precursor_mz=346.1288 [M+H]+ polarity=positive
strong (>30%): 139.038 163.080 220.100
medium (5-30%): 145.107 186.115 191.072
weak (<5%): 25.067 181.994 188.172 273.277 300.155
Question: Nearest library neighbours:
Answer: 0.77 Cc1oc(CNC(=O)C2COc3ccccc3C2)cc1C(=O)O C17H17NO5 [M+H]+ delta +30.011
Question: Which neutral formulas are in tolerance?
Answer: C18H19NO6 (+0.8 ppm), C13H26Cl2FN3S (+1.9 ppm), C14H18F3N5S (-5.7 ppm), C16H18F3NO4 (+7.9 ppm); 67 CHNOPSFCl formulas within 10 ppm
Question: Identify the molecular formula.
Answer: C18H19NO6
Question: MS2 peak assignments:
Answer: 220.100 C12H14NO3+; 191.072 C11H11O3+
Question: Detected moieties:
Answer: carboxylic acid, amide, methoxy, benzene ring, furan
Question: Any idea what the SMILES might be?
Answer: COc1ccc2c(c1)OCC(C(=O)NCc1cc(C(=O)O)c(C)o1)C2
Question: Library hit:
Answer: 5-{[(7-methoxy-3,4-dihydro-2H-1-benzopyran-3-yl)formamido]methyl}-2-methylfuran-3-carboxylic acid
Question: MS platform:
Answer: Bruker timsTOF Pro 2
Question: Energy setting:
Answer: 20 eV
Question: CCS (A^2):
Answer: 175.5
